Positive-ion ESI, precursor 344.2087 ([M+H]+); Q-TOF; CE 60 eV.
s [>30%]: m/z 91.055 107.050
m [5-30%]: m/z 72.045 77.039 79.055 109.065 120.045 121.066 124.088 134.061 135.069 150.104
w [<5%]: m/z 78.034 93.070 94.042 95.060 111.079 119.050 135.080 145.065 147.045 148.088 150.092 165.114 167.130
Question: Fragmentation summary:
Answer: 150.104 C8H12N3+; 134.061 C8H8NO+; 124.088 C6H10N3+; 121.066 C8H9O+; 107.050 C7H7O+; 91.055 C7H7+; 79.055 C6H7+; 77.039 C6H5+
Question: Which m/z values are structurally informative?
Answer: 91.055 = benzyl/tropylium; 77.039 = phenyl
Question: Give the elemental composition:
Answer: C18H25N5O2
Question: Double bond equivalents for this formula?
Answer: 9
Question: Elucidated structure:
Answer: CCc1nc2n(n1)CC(NCc1ccccc1OCC(=O)NC)CC2
